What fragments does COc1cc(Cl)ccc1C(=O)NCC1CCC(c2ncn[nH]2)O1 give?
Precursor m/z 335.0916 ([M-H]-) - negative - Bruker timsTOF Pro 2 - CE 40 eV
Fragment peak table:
strong (>30%): 170.001 196.017
medium (5-30%): 108.056 126.995 151.991 208.017 209.024 252.043
weak (<5%): 187.063 224.048 335.092
